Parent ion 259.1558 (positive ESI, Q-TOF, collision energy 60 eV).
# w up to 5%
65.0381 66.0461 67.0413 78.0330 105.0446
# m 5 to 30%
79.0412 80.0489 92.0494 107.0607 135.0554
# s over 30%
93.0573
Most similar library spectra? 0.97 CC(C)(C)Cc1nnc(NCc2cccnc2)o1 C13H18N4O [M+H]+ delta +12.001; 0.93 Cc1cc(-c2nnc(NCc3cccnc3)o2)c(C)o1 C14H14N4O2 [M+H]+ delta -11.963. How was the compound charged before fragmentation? [M+H]+. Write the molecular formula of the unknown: C14H18N4O. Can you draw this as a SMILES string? C1CCC(Cc2nnc(NCc3cccnc3)o2)C1. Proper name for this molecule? 5-(cyclopentylmethyl)-N-[(pyridin-3-yl)methyl]-1,3,4-oxadiazol-2-amine.
